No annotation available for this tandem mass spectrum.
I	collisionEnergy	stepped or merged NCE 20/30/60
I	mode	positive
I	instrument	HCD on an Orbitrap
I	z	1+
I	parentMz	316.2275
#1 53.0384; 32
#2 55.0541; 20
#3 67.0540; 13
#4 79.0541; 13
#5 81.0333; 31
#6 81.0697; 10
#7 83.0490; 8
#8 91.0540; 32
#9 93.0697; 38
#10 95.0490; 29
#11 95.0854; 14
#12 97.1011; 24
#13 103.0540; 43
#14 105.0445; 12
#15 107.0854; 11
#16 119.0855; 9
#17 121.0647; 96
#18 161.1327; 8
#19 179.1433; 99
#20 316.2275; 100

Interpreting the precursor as [M+H]+ gives M = 316.2275 - 1.0073, i.e. 315.2202 Da.
5 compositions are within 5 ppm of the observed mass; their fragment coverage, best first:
C20H29NO2 +1.3 ppm, 98%
C17H30FNO3 -2.4 ppm, 63%
C15H30ClN5 +4.0 ppm, 50%
Most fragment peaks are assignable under C20H29NO2, so it is kept (+1.3 ppm, RDBE 7).
Diagnostic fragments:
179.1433 C12H19O+, loss of C8H11NO
121.0647 C8H9O+, loss of C12H21NO
103.0540 C8H7+, loss of C12H23NO2
93.0697 C7H9+, loss of C13H21NO2
91.0540 C7H7+, loss of C13H23NO2; benzyl/tropylium
81.0333 C5H5O+, loss of C15H25NO
53.0384 C4H5+, loss of C16H25NO2
Likely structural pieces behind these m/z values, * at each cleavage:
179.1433 *C(=O)C=CC=CCCCCCCC
121.0647 *CCc1ccc(O)cc1
103.0540 *CCc1ccc(*)cc1
93.0697 *C=CC=CCCC*
Spectrum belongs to (2E,4E)-N-[2-(4-hydroxyphenyl)ethyl]dodeca-2,4-dienamide (C20H29NO2); structure given as CCCCCCCC=CC=CC(=O)NCCc1ccc(O)cc1.
Biosynthetic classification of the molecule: Alkaloids > Peptide alkaloids
